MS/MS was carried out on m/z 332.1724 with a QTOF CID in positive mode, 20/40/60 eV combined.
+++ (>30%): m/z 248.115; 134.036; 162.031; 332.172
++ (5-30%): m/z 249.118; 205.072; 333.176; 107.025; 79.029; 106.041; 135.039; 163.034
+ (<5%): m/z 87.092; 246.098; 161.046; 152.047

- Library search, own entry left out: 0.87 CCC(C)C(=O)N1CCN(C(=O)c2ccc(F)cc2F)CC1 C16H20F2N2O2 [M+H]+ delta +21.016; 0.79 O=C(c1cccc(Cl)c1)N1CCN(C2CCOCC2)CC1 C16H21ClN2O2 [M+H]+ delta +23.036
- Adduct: [M+H]+
- what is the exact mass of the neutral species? 331.1644
- Determine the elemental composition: C16H21N5O3
- Annotation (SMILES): C1CN(C(=O)C(C)(C)C)CCN1C(=O)c1ccc2[nH]c(=O)[nH]c2n1
- Best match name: 5-[4-(2,2-dimethylpropanoyl)piperazine-1-carbonyl]-1H,2H,3H-imidazo[4,5-b]pyridin-2-one
